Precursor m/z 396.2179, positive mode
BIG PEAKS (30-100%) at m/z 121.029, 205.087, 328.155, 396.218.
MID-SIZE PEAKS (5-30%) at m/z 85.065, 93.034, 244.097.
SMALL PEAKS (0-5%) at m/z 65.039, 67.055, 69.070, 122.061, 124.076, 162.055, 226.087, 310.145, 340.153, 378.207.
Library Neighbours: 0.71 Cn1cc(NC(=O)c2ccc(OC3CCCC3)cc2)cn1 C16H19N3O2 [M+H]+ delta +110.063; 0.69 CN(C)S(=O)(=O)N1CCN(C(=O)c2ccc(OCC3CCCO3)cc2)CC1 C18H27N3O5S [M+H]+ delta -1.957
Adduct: [M+H]+
Candidate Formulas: C17H35ClN3O3P (+0.4 ppm), C15H31FN5O4P (+2.2 ppm), C24H29NO4 (+2.4 ppm), C22H31F2NOS (+3.0 ppm), C18H34FNO5S (-9.0 ppm); 58 CHNOPSFCl formulas within 10 ppm
Formula: C24H29NO4
Fragments: 328.155 C19H22NO4+, 244.097 C14H14NO3+, 205.087 C12H13O3+, 124.076 C7H10NO+, 122.061 C7H8NO+, 121.029 C7H5O2+, 93.034 C6H5O+, 85.065 C5H9O+
Name: N-(1-cyclopropylethyl)-N-(4-methoxyphenyl)-4-[(oxolan-2-yl)methoxy]benzamide
Smiles: COc1ccc(N(C(=O)c2ccc(OCC3CCCO3)cc2)C(C)C2CC2)cc1
Instrument: Bruker timsTOF Pro 2
Collision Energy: 20/40/60 eV combined
Ccs: 202.1
